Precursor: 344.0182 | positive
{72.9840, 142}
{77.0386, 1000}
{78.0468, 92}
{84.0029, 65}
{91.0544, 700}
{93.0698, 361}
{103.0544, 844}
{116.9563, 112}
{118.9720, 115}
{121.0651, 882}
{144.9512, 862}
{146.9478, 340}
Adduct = [M+H]+
Candidate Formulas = C14H14ClNO3S2 (+1.6 ppm), C12H7F6NO2S (+2.2 ppm), C15HF4N5O (-2.3 ppm), C8H16ClF2NO5S2 (-5.0 ppm); 115 CHNOPSFCl formulas within 10 ppm
Formula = C14H14ClNO3S2
Fragments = 144.9512 C5H2ClOS+; 118.9720 C4H4ClS+; 116.9563 C4H2ClS+; 103.0544 C8H7+; 91.0544 C7H7+; 84.0029 C4H4S+; 78.0468 C6H6+; 77.0386 C6H5+
Diagnostic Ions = 91.0544 = benzyl/tropylium, 77.0386 = phenyl
Groups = amide, sulfone, benzene ring, thiophene, aryl chloride
Smiles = c1(S(C)(=O)=O)ccc(C(C)NC(=O)c2ccc(Cl)s2)cc1
Instrument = Bruker timsTOF Pro 2
Collision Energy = 60 eV
Ccs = 183.3
